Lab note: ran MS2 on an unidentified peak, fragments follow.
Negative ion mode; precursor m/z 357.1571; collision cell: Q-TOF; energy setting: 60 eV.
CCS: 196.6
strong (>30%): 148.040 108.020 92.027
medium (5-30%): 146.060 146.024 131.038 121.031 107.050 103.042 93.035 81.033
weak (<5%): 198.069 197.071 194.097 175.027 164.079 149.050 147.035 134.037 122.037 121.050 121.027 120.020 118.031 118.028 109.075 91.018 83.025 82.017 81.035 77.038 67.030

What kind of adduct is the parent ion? [M-H]-. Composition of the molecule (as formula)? C18H22N4O4. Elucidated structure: COc1cccc(C(=O)NCC(=O)Nc2cnn(CC3CCCO3)c2)c1.
